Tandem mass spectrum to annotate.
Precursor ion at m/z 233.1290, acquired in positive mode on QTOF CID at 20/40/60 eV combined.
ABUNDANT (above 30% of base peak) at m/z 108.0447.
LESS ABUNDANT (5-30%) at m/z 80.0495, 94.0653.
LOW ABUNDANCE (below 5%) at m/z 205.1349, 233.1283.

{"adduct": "[M+H-NH3]+", "neutral_mass": "249.1477", "precursor_ion": "C13H17N2O2+", "fragments": "108.0447 C6H6NO+, 94.0653 C6H8N+, 80.0495 C5H6N+", "formula": "C13H19N3O2", "rdbe": "6", "groups": "amide", "smiles": "Cn1cccc1C(=O)N(CC(N)=O)C1CCCC1"}
